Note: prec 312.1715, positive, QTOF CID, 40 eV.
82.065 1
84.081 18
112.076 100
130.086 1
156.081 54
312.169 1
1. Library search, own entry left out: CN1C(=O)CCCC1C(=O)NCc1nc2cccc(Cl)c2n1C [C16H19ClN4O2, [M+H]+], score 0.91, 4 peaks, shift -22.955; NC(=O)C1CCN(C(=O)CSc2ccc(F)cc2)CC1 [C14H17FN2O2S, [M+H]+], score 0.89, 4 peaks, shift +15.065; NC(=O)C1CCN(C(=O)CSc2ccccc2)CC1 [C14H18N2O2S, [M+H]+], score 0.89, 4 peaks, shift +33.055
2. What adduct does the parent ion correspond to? [M+H]+
3. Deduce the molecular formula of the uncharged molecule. C18H21N3O2
4. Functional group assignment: amide; lactam; benzene ring; pyridine
5. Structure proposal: CN1C(=O)CCCC1C(=O)NCCc1cccc2cccnc12
